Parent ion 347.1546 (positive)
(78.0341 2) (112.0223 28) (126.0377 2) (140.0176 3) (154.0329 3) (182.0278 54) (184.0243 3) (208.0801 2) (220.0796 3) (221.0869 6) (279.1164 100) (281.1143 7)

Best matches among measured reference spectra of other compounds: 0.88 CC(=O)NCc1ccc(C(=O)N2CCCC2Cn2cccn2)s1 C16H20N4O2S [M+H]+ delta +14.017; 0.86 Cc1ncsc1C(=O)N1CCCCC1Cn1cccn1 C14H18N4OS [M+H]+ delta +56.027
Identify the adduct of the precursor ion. [M+H]+
Best-fit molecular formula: C17H22N4O2S
Write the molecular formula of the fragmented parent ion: C17H23N4O2S+
Which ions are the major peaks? 279.1164 C14H19N2O2S+; 221.0869 C10H13N4S+; 220.0796 C12H14NOS+; 182.0278 C8H8NO2S+; 112.0223 C5H6NS+
Structure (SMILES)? CC(=O)NCc1ccc(C(=O)N2CCCCC2Cn2cccn2)s1
What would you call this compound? N-[(5-{2-[(1H-pyrazol-1-yl)methyl]piperidine-1-carbonyl}thiophen-2-yl)methyl]acetamide
Which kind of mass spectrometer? Bruker timsTOF Pro 2
CE: 40 eV
Collision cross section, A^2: 183.6
